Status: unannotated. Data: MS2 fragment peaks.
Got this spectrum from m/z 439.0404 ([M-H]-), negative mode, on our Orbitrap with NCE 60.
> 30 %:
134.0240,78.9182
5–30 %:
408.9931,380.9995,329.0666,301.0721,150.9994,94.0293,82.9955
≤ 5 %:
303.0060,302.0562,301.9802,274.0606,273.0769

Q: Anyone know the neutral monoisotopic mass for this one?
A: 440.0484
Q: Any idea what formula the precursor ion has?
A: C20H16BrN4O3-
Q: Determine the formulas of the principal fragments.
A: 408.9931 C18H10BrN4O3-, 134.0240 C7H4NO2-, 78.9182 Br-
Q: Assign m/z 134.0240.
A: C7H4NO2-
Q: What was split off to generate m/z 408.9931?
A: C2H6
Q: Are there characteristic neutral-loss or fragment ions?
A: 78.9182 = bromide
Q: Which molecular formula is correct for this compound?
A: C20H17BrN4O3
Q: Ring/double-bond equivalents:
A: 14
Q: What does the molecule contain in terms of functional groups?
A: phenol, methoxy, aniline nitrogen, benzene ring, imidazole, aryl bromide
Q: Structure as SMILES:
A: COc1ccc(Nc2c(-c3ccccc3O)nc3cnc(Br)cn23)cc1OC
Q: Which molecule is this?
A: 2-{6-bromo-3-[(3,4-dimethoxyphenyl)amino]imidazo[1,2-a]pyrazin-2-yl}phenol
